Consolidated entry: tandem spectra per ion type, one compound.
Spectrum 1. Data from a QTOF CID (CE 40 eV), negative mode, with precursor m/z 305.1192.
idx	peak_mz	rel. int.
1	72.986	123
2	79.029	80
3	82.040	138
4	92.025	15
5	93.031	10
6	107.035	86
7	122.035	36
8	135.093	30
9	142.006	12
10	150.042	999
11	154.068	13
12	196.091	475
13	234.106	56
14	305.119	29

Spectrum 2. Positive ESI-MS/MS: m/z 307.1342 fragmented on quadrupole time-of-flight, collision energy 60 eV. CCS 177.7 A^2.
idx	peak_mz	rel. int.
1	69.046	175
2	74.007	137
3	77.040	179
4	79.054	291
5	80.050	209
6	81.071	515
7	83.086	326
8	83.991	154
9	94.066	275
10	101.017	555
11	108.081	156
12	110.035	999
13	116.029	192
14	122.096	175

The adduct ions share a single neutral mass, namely 306.1265 from 305.1192 as [M-H]-, 306.1269 from 307.1342 as [M+H]+.
FORMULA: C13H18N6OS
FRAGMENTS: from the [M+H]+ precursor, 116.029 C3H6N3S+; 110.035 C4H4N3O+; 101.017 C3H5N2S+; 83.086 C6H11+; 81.071 C6H9+
SMILES: Cc1n[nH]nc1C(=O)Nc1nnc(CC2CCCCC2)s1
